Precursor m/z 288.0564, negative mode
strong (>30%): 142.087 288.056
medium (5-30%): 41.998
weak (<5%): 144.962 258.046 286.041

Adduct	[M-H]-
Neutral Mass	289.0636
Formula	C13H17Cl2NO2
Fragments	144.962 C6H3Cl2-; 142.087 C7H12NO2-; 41.998 CNO-
Groups	amide, alcohol, benzene ring, aryl chloride
Smiles	c1c(Cl)cc(C(=O)NC(CO)CC(C)C)cc1Cl
Instrument	Orbitrap ID-X
Collision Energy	NCE 20
